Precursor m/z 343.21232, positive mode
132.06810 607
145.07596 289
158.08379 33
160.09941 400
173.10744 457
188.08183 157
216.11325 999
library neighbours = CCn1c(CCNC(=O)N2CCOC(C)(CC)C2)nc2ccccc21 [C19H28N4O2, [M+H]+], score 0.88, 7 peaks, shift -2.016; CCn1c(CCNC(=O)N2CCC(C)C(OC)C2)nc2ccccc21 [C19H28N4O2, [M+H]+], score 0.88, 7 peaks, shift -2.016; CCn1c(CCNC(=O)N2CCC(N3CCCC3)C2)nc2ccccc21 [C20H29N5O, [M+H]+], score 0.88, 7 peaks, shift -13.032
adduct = [M+H]+
formula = C19H26N4O2
smiles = CCn1c(CCNC(=O)N2CCC3(CCO3)CC2)nc2ccccc21
instrument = Orbitrap ID-X
collision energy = NCE 60%
